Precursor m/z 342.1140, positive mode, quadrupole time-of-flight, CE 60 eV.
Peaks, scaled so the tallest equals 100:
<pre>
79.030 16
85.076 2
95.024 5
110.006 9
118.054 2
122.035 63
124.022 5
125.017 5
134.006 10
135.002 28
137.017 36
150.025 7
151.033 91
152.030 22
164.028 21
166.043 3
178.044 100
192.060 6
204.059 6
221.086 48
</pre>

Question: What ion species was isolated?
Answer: [M+H]+
Question: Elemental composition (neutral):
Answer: C15H15N7OS
Question: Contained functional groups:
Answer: aniline nitrogen; urea; piperazine; thiophene; pyrimidine
Question: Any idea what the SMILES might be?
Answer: O=C(Nc1ccncn1)N1CCN(c2ncnc3sccc23)CC1
